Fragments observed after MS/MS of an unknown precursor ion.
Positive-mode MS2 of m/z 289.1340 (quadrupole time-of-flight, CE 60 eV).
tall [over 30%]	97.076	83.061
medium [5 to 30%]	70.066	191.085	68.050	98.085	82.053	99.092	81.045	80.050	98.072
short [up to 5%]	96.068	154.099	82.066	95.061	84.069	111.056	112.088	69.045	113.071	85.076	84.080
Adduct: [M+H]+
Formula: C11H20N4O3S
Smiles: CCc1nc(CN2CCN(S(=O)(=O)CC)CC2)no1
Name: 1-(ethanesulfonyl)-4-[(5-ethyl-1,2,4-oxadiazol-3-yl)methyl]piperazine
